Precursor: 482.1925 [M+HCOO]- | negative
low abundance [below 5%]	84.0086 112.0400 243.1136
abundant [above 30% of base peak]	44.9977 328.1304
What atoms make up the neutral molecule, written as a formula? C24H27N3O5
Which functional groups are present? amide, alcohol, carbamate, benzene ring, pyrrolidine
Best-matching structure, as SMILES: O=C(NCC(=O)N1CCc2ccccc2C1)C1CC(O)CN1C(=O)OCc1ccccc1
Instrument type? Orbitrap ID-X
CE: 15% (normalized)
